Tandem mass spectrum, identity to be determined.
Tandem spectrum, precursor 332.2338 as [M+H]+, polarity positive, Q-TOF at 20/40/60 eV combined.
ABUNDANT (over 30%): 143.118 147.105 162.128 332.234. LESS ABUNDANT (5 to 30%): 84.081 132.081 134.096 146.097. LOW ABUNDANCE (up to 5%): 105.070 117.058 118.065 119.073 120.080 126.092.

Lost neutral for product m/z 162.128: C8H14N2O2. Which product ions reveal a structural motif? 84.081 = tetrahydropyridinium (piperidine type). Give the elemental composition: C19H29N3O2. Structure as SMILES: C1CCC(NC(C)=O)CN1C(=O)CNc1cc(CC)ccc1CC.
